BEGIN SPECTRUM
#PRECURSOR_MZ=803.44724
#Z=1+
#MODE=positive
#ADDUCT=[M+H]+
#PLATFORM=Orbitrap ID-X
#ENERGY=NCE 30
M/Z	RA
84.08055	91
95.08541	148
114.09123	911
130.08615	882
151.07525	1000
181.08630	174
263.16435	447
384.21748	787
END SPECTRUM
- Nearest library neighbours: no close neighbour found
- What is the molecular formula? C46H62N2O10
- What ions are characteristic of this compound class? 84.08055 = tetrahydropyridinium (piperidine type)
- Proposed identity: SAFit2
- SMILES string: COc1ccc(CCC(OC(=O)C2CCCCN2C(=O)C(c2cc(OC)c(OC)c(OC)c2)C2CCCCC2)c2cccc(OCCN3CCOCC3)c2)cc1OC
